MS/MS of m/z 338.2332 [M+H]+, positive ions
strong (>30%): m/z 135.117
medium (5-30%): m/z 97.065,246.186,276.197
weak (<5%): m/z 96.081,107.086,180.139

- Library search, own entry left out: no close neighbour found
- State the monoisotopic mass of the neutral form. 337.2253
- What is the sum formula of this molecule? C19H31NO4
- Which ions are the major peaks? 276.197 C17H26NO2+, 246.186 C16H24NO+, 180.139 C11H18NO+, 135.117 C10H15+, 97.065 C6H9O+, 96.081 C6H10N+
- Precursor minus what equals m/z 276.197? C2H6O2
- Structural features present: amide, alcohol
- What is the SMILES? O=C(NCC1(OCCO)CCOCC1)C12CC3CC(CC(C3)C1)C2
- Which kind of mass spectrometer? Bruker timsTOF Pro 2
- Which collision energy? 40 eV
- Collision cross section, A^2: 182.6
